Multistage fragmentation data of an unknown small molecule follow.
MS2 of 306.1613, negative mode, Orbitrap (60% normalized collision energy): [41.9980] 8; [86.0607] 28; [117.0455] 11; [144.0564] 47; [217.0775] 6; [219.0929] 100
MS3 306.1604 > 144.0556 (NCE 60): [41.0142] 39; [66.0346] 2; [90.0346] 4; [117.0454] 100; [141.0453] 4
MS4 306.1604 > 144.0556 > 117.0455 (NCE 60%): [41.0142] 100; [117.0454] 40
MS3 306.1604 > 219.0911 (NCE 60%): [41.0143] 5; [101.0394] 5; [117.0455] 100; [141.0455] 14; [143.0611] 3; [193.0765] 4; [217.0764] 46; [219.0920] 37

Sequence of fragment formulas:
C19H20N3O- -(C11H14O)-> C8H6N3- -(CHN)-> C7H5N2-
C19H20N3O- -(C4H9NO)-> C15H11N2-
Identify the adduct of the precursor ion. [M-H]-. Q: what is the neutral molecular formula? C19H21N3O. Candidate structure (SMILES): CC(C)C(=O)NC(Cc1ccccc1)c1nc2ccccc2[nH]1.
